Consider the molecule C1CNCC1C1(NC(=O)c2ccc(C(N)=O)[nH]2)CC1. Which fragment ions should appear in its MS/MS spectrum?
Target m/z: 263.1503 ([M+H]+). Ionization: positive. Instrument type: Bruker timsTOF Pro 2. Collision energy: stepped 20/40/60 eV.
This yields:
strong (>30%): 246.1242 120.0082 110.0966 127.1234 98.0965
medium (5-30%): 263.1505 92.0131 228.1136 108.0807
weak (<5%): 137.0346 80.0492 82.0650 64.0183 81.0697 96.0809 70.0649
